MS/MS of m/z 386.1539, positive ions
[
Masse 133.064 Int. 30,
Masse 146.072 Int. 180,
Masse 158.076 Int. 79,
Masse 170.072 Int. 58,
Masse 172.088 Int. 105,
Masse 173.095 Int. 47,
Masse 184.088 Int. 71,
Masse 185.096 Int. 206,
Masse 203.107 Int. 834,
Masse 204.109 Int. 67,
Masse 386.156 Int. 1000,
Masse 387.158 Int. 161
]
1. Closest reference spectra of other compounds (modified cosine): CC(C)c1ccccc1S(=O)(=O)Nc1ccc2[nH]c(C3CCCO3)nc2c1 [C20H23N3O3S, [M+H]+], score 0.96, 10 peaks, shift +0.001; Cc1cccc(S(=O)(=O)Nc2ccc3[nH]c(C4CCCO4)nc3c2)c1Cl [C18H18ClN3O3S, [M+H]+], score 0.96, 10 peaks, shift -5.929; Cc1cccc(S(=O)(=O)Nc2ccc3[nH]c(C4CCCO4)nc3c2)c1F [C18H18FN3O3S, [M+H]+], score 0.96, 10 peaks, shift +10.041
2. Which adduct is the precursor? [M+H]+
3. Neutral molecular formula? C20H23N3O3S
4. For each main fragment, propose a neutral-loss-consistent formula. 184.088 C11H10N3+; 172.088 C10H10N3+; 170.072 C10H8N3+; 146.072 C8H8N3+
5. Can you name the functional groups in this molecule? aniline nitrogen, sulfonamide, benzene ring, imidazole
6. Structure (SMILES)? c1(C)cc(C)cc(C)c1S(=O)(=O)Nc1ccc2[nH]c(C3CCCO3)nc2c1
7. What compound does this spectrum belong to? 2,4,6-trimethyl-N-[2-(oxolan-2-yl)-1H-1,3-benzodiazol-5-yl]benzene-1-sulfonamide
8. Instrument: Bruker timsTOF Pro 2
9. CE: 20/40/60 eV combined
10. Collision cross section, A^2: 200.3
